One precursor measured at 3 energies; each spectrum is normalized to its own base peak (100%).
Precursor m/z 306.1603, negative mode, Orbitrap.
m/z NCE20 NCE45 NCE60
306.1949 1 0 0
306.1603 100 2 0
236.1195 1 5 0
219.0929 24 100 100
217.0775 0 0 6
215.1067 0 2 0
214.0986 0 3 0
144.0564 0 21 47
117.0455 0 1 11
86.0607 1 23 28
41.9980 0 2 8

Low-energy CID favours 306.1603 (C19H20N3O-), whereas high-energy CID favours 219.0929 (C15H11N2-).
Q: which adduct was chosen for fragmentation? [M-H]-. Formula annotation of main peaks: 219.0929 C15H11N2-, 144.0564 C8H6N3-, 117.0455 C7H5N2-, 86.0607 C4H8NO-. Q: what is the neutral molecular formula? C19H21N3O. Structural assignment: CC(C)C(=O)NC(Cc1ccccc1)c1nc2ccccc2[nH]1. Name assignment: N-[1-(1H-benzimidazol-2-yl)-2-phenylethyl]-2-methylpropanamide.
